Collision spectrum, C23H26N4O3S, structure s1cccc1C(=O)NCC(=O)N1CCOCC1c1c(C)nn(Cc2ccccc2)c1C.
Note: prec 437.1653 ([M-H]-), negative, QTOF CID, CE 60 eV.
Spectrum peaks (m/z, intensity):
82.997 (100) C4H3S-; 90.036 (3) C6H4N-; 94.997 (3) C5H3S-; 100.004 (7); 122.007 (12) C6H4NS-; 136.064 (50) C7H8N2O-; 165.998 (6) C7H4NO2S-
Collision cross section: 203.7
